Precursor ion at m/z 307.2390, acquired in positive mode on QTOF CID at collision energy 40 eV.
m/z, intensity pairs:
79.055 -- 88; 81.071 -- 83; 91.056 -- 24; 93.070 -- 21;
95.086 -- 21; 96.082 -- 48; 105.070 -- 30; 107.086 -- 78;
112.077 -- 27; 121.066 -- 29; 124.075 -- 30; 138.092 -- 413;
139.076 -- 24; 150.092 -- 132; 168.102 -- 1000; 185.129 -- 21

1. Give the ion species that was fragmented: [M+H]+
2. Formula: C18H30N2O2
3. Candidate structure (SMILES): O=C(NCCC1=CCCCCC1)N1CCC2(CCOCC2)C1
